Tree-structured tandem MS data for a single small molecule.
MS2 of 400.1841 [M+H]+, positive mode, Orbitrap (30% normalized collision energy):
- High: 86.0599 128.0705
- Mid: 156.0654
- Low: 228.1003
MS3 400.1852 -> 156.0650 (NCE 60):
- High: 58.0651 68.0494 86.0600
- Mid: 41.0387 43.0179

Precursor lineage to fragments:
C19H25F3N3O3+ -(C12H15F3N2)-> C7H10NO3+
formula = C19H24F3N3O3
smiles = CC(=O)N1CC(O)CC1C(=O)NC1CN(CC(F)(F)F)CC1c1ccccc1
